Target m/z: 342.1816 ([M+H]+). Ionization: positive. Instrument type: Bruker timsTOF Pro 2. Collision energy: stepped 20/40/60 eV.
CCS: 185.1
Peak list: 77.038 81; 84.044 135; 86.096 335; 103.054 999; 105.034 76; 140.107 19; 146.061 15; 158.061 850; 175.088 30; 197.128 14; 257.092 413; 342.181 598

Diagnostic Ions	77.038 = phenyl
Formula	C19H23N3O3
Rdbe	10
Groups	amide; lactam; benzene ring
Smiles	CC(C)CN1CC(C(=O)NCc2ncc(-c3ccccc3)o2)CC1=O
